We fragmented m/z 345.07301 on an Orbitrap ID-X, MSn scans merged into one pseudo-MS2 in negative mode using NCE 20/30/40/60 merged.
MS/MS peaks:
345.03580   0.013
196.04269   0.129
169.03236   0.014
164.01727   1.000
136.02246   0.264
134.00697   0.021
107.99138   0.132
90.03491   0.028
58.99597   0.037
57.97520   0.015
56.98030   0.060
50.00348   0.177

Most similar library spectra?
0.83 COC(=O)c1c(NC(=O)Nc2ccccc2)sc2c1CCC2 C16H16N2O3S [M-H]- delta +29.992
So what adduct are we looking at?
[M-H]-
Formula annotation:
C17H18N2O2S2
Sum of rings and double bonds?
10
Substructure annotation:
ester, methoxy, benzene ring, thiophene
Suggested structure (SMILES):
c1ccc(CNC(=S)Nc2sc3c(c2C(=O)OC)CCC3)cc1
